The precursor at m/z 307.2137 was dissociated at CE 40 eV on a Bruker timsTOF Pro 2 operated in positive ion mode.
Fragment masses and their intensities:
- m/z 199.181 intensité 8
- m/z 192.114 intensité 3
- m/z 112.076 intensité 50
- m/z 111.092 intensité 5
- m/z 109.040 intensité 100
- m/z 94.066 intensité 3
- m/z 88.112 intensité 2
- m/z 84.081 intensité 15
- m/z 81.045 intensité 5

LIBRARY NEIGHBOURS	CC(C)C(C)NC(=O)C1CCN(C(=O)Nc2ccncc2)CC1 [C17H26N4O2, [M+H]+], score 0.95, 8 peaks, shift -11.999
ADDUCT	[M+H]+
CANDIDATE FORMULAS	C16H26N4O2 (+2.8 ppm), C15H31ClN2O2 (-3.2 ppm), C16H34OS2 (+4.3 ppm), C13H30N4O2S (-8.2 ppm), C11H24F2N8 (-9.1 ppm); 11 CHNOPSFCl formulas within 10 ppm
FORMULA	C16H26N4O2
PRECURSOR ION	C16H27N4O2+
FRAGMENTS	112.076 C6H10NO+, 109.040 C5H5N2O+, 84.081 C5H10N+
DIAGNOSTIC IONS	84.081 = tetrahydropyridinium (piperidine type)
GROUPS	amide, piperidine, imidazole
SMILES	Cc1nc(C(=O)N2CCC(C(=O)NC(C)C(C)C)CC2)c[nH]1
